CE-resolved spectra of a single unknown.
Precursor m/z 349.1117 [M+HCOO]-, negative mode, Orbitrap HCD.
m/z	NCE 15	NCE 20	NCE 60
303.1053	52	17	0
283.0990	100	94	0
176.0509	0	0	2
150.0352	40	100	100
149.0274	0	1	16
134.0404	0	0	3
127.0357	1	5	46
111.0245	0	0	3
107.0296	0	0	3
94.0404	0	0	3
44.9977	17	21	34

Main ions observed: 303.1053 C15H13F2N4O-; 283.0990 C15H12FN4O-. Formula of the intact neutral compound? C15H14F2N4O. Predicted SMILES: O=C(Cc1ccc(F)cc1F)NC1CN(c2cnccn2)C1.
